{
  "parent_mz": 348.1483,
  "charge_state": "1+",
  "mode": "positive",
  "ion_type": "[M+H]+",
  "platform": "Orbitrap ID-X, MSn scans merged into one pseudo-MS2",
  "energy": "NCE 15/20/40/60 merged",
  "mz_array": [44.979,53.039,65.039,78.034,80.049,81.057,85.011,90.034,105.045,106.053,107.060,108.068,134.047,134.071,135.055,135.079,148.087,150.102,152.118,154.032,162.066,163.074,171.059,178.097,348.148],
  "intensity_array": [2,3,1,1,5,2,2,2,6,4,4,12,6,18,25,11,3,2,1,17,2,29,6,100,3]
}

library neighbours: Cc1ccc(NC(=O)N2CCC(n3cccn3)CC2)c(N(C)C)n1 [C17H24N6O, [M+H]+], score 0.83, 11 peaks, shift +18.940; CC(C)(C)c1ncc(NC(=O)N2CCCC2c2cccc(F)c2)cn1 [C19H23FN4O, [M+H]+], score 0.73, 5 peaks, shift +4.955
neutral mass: 347.1416
formula: C16H21N5O2S
precursor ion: C16H22N5O2S+
rdbe: 9
groups: urea; pyridine; thiazole
smiles: Cc1ccc(NC(=O)NCc2nc3c(s2)COCC3)c(N(C)C)n1
